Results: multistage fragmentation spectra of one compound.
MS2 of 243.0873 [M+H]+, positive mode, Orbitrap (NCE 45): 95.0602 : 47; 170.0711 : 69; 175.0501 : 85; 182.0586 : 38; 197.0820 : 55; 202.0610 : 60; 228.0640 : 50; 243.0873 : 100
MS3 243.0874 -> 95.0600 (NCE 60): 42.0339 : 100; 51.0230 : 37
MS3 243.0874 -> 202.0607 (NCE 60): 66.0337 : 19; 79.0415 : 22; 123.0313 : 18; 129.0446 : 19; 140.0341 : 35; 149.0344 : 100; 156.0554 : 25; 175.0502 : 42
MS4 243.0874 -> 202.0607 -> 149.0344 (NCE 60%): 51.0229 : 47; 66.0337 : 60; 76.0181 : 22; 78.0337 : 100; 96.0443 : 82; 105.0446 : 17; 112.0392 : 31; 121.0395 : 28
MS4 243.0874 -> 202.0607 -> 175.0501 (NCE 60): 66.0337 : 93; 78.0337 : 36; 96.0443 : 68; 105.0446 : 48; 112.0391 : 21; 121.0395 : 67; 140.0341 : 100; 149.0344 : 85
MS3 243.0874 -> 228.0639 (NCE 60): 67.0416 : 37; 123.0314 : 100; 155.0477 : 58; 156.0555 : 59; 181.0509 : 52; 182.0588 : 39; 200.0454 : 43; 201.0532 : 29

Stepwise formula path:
C12H11N4O2+ -(C2H3N)-> C10H8N3O2+ -(C3H3N)-> C7H5N2O2+
C12H11N4O2+ -(C2H3N)-> C10H8N3O2+ -(CHN)-> C9H7N2O2+
C12H11N4O2+ -(CH3)-> C11H8N4O2+
1. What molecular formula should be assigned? C12H10N4O2
2. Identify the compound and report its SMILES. OC(=O)c1ccn2cc(-c3cnn(C)c3)nc2c1
